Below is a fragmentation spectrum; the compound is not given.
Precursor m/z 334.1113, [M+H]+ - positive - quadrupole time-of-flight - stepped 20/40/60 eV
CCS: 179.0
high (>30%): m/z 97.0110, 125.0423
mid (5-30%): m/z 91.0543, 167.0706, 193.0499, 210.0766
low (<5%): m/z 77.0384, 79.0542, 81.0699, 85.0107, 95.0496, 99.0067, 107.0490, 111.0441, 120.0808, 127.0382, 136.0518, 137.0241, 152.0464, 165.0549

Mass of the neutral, [M+H]+ basis: 334.1113 - 1.0073 = 333.1040 Da
The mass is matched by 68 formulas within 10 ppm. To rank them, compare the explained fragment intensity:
C10H19N7O2S2 -0.4 ppm, 100%
C15H13F2N5O2 +0.9 ppm, 100%
C17H19NO4S +1.6 ppm, 100%
C17H19NO4S and C10H19N7O2S2 tie on the fragments. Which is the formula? C17H19NO4S (+1.6 ppm, RDBE 9).
Breaking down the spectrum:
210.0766 C10H12NO4+, loss of C7H8S
193.0499 C10H9O4+, loss of C7H11NS
167.0706 C9H11O3+, loss of C8H9NOS
125.0423 C7H9S+, loss of C10H11NO4
97.0110 C5H5S+, loss of C12H15NO4
91.0543 C7H7+, loss of C10H13NO4S
Likely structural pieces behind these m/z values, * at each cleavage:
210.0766 *NC(=O)c1cc(OC)c2c(c1)OCCO2
193.0499 *C(=O)c1cc(OC)c2c(c1)OCCO2
167.0706 *c1cc(OC)c2c(c1)OCCO2
125.0423 *C(CC)c1cccs1
What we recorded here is 8-methoxy-N-[1-(thiophen-2-yl)propyl]-2,3-dihydro-1,4-benzodioxine-6-carboxamide, with formula C17H19NO4S and SMILES CCC(NC(=O)c1cc(OC)c2c(c1)OCCO2)c1cccs1.
